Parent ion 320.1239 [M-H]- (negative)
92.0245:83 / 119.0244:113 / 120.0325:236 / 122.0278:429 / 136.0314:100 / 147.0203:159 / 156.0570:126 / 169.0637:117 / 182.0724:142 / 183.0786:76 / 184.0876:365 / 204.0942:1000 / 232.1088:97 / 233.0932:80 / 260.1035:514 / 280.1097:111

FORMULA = C13H18F3N3O3
NAME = 2-(methoxymethyl)-1-{[1-(2,2,2-trifluoroethyl)-1H-imidazol-2-yl]methyl}pyrrolidine-2-carboxylic acid
SMILES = COCC1(C(=O)O)CCCN1Cc1nccn1CC(F)(F)F
INSTRUMENT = Bruker timsTOF Pro 2
COLLISION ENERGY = 40 eV
CCS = 165.7
